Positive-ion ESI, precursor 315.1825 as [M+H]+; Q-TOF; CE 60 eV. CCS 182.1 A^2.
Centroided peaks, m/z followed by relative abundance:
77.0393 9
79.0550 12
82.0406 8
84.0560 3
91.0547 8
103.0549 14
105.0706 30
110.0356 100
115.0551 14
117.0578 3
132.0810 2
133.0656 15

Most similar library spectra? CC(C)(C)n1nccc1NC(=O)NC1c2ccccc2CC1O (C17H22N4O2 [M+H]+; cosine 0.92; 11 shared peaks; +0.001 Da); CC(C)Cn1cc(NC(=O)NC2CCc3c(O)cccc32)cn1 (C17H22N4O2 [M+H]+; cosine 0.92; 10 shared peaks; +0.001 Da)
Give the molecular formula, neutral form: C17H22N4O2
Give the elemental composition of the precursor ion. C17H23N4O2+
Q: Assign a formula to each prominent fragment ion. 133.0656 C9H9O+, 110.0356 C4H4N3O+, 105.0706 C8H9+
Identify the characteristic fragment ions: 91.0547 = benzyl/tropylium; 77.0393 = phenyl
Q: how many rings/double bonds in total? 9
Tentative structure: CC(C)Cn1cc(NC(=O)NC2c3ccccc3CC2O)cn1
